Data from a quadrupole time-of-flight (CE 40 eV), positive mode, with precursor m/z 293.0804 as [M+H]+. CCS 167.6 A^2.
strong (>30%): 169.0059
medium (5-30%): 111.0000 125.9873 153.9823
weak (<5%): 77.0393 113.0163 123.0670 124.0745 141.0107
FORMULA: C13H13ClN4O2
SMILES: n1cn2c(n1)CN(C(=O)c1cc(Cl)ccc1OC)CC2
NAME: 7-(5-chloro-2-methoxybenzoyl)-5H,6H,7H,8H-[1,2,4]triazolo[4,3-a]pyrazine
